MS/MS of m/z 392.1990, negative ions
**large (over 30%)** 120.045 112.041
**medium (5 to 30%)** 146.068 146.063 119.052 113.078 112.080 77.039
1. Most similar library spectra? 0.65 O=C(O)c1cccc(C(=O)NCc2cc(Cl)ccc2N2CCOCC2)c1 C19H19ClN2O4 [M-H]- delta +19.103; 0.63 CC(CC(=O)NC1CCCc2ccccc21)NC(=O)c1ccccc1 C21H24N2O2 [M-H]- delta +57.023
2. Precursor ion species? [M-H]-
3. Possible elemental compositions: C21H32NO4P (-1.6 ppm), C23H27N3O3 (+2.6 ppm), C21H24FN7 (-3.7 ppm), C20H31ClF3NO (+4.2 ppm); 61 CHNOPSFCl formulas within 10 ppm
4. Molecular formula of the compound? C23H27N3O3
5. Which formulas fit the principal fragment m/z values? 146.063 C9H8NO-; 120.045 C7H6NO-; 119.052 C8H7O-; 112.080 C6H10NO-; 112.041 C5H6NO2-; 77.039 C6H5-
6. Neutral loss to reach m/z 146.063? C14H18N2O2
7. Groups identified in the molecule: amide; benzene ring; pyrrolidine
8. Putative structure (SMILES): O=C(CC(NC(=O)c1ccccc1)c1ccccc1)NCCC(=O)N1CCCC1
9. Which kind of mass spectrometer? Bruker timsTOF Pro 2
10. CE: 60 eV
11. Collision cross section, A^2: 196.1
